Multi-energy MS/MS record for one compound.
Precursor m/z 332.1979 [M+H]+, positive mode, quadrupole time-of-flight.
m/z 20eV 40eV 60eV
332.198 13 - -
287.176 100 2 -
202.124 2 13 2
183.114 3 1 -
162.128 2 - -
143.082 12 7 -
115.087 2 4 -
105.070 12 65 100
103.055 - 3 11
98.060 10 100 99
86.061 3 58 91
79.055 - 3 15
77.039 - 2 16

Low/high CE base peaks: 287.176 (C17H23N2O2+) / 105.070 (C8H9+).
- Formula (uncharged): C18H25N3O3
- Inferred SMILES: Cc1ccc(CN(C(=O)CN2CCOCC2C(N)=O)C2CC2)cc1
- What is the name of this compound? 4-({cyclopropyl[(4-methylphenyl)methyl]carbamoyl}methyl)morpholine-3-carboxamide
